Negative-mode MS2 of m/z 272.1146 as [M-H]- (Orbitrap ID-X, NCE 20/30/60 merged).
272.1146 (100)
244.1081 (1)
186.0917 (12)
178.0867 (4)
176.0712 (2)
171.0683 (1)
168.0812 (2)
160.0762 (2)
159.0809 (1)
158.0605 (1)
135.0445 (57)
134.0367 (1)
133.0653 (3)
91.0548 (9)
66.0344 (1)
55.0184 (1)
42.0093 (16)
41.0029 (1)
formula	C13H15N5O2
fragments	186.0917 C12H12NO-, 178.0867 C10H12NO2-, 91.0548 C7H7-
smiles	Cc1ccc(C(=O)N2CCOC(c3nn[nH]n3)C2)cc1
